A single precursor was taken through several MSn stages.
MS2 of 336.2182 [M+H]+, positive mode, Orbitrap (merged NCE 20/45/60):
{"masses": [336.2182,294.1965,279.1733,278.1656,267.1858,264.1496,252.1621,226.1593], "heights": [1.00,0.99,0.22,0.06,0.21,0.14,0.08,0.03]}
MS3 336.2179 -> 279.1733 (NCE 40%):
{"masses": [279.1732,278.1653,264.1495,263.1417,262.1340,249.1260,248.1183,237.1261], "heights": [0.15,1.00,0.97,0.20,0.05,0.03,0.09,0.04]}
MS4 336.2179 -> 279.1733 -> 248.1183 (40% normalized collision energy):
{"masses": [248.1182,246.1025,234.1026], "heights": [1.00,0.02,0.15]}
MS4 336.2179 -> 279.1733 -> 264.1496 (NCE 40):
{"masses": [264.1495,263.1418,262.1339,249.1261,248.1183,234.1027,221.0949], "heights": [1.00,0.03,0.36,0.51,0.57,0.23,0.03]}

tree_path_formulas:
C20H26N5+ -(C2H5N2)-> C18H21N3+ -(C2H7)-> C16H14N3+
C20H26N5+ -(C2H5N2)-> C18H21N3+ -(CH3)-> C17H18N3+
What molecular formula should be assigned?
C20H25N5
Resolved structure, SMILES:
CC(C)(C)c1ccnc(-c2cc(C(C)(C)C)cc(C(N)=NC#N)n2)c1
